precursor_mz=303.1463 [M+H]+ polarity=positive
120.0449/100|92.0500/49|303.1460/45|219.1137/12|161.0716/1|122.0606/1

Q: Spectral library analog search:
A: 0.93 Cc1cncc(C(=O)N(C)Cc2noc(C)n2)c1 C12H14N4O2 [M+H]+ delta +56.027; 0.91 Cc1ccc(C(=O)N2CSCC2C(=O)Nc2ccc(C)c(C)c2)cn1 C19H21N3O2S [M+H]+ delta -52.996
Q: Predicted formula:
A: C15H18N4O3
Q: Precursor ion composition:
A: C15H19N4O3+
Q: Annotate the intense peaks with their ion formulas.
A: 219.1137 C12H15N2O2+; 120.0449 C7H6NO+; 92.0500 C6H6N+
Q: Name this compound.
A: 5-[(2R,4S)-4-methoxy-2-(3-methyl-1,2,4-oxadiazol-5-yl)pyrrolidine-1-carbonyl]-2-methylpyridine
Q: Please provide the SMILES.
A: c1(C)ccc(C(=O)N2CC(OC)CC2c2nc(C)no2)cn1
Q: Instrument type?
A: Bruker timsTOF Pro 2
Q: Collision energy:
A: stepped 20/40/60 eV
Q: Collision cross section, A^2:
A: 170.9
